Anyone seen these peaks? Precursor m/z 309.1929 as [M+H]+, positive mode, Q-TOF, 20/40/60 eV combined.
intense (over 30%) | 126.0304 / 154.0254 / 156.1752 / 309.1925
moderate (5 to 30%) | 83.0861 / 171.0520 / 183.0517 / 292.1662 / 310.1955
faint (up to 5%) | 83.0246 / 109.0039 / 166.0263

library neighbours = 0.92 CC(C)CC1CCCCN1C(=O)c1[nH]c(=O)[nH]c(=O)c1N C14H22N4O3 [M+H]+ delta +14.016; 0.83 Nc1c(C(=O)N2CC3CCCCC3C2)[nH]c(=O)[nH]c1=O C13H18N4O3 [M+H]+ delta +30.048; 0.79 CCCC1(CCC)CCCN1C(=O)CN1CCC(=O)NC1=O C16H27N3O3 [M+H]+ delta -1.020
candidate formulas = C15H24N4O3 (+2.5 ppm), C13H26F2N4S (+3.2 ppm), C15H24F4N2 (-6.3 ppm); 14 CHNOPSFCl formulas within 10 ppm
formula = C15H24N4O3
smiles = CC(C)CC1CCCCCN1C(=O)c1[nH]c(=O)[nH]c(=O)c1N
